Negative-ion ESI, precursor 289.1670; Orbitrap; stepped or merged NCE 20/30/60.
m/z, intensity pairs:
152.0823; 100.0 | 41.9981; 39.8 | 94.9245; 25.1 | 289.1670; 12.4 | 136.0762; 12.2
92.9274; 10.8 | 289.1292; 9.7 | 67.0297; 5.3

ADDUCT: [M-H]-
FORMULA: C15H22N4O2
GROUPS: amide, pyrazole
SMILES: n1(C(C)C)cc(C(=O)NC(C)(C)c2c(C)noc2C)cn1
